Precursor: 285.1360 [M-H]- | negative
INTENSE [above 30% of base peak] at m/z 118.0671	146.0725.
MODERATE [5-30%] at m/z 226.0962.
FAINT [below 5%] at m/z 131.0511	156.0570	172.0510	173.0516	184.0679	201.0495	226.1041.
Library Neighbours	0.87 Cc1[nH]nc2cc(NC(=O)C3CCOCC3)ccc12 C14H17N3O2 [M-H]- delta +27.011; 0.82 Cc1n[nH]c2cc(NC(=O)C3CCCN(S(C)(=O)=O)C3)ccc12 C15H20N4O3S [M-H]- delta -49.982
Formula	C15H18N4O2
Fragments	146.0725 C8H8N3-
Smiles	Cc1n[nH]c2cc(NC(=O)CC3CCN(C)C3=O)ccc12
Instrument	Bruker timsTOF Pro 2
Collision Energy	40 eV
Ccs	174.7
